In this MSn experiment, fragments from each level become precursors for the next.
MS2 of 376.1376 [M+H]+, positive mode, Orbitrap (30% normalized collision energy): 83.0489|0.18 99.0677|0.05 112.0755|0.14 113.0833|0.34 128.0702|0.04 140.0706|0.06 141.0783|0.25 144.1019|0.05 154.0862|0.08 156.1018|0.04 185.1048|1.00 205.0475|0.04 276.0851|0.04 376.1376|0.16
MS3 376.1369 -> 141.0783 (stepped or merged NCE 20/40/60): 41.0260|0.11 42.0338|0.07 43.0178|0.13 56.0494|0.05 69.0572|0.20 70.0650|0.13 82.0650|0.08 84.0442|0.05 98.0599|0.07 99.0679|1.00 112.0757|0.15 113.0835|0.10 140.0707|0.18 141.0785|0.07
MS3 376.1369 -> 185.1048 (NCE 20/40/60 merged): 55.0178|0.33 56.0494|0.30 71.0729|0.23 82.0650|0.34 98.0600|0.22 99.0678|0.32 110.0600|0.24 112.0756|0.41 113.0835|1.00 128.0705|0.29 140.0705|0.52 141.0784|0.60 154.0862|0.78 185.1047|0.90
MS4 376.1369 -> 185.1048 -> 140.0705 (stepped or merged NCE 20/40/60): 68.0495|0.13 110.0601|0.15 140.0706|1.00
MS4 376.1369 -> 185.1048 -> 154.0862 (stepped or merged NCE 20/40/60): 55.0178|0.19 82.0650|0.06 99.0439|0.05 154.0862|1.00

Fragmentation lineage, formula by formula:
C17H21F3NO5+ -(C10H10F3O3)-> C7H11NO2+
C17H21F3NO5+ -(C8H6F3O2)-> C9H15NO3+ -(C2H5O)-> C7H10NO2+
C17H21F3NO5+ -(C8H6F3O2)-> C9H15NO3+ -(CH3O)-> C8H12NO2+
Q: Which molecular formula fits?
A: C17H20F3NO5
Q: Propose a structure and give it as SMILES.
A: O=C(COc1ccccc1OCC(F)(F)F)N1CCOCC12CCOC2
Q: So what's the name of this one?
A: 1-{2,9-dioxa-6-azaspiro[4.5]decan-6-yl}-2-[2-(2,2,2-trifluoroethoxy)phenoxy]ethan-1-one
